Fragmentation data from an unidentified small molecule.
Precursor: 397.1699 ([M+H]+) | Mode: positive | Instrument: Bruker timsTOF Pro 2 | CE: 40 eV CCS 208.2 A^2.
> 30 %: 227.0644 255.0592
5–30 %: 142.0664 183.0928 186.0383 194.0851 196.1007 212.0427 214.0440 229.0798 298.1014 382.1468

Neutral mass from [M+H]+: 397.1699 - 1.0073 = 396.1626 Da.
We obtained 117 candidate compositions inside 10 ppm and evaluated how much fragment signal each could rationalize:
C12H26FN8O2PS +1.3 ppm, 100%
C21H24N4O2S +1.6 ppm, 100%
C16H19F3N8O -1.9 ppm, 100%
C13H20N10O5 +2.0 ppm, 97%
Peak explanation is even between C21H24N4O2S and C16H19F3N8O. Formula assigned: C21H24N4O2S (+1.6 ppm, RDBE 12).
Peak-by-peak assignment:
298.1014 C16H16N3OS+, loss of C5H9NO
255.0592 C14H11N2OS+, loss of C7H14N2O
229.0798 C13H13N2S+, loss of C8H12N2O2
227.0644 C13H11N2S+, loss of C8H14N2O2
214.0440 C11H8N3S+, loss of C10H17NO2
Our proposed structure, Cc1ccccc1-n1nc(C)c2cc(C(=O)NC3CCN(C(C)C)C3=O)sc21, matches the formula C21H24N4O2S.
The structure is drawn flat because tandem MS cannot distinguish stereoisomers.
